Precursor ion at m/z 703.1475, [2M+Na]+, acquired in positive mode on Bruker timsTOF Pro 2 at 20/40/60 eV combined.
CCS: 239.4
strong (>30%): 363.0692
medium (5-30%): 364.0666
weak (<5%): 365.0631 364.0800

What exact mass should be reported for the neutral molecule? 340.0806. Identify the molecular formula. C14H14F2N4O2S.
